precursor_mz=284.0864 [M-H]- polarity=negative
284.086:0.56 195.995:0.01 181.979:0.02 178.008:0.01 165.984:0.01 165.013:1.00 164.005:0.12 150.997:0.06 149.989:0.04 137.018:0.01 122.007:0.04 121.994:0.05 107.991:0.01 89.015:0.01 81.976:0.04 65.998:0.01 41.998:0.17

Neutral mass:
285.0936
Which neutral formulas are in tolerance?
C9H14F3N3O4 (+0.1 ppm), C15H15N3OS (+0.3 ppm), C14H17ClFNO2 (+1.7 ppm), C10H10F3N7 (-4.6 ppm); 13 CHNOPSFCl formulas within 5 ppm
What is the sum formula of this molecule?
C15H15N3OS
Give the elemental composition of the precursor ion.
C15H14N3OS-
Q: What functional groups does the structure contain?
secondary amine; benzene ring; thiophene; pyrimidine
Please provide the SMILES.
CC(NCc1nc(=O)c2sccc2[nH]1)c1ccccc1
Instrument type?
Orbitrap ID-X, MSn scans merged into one pseudo-MS2
Collision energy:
stepped or merged NCE 20/40/45/60
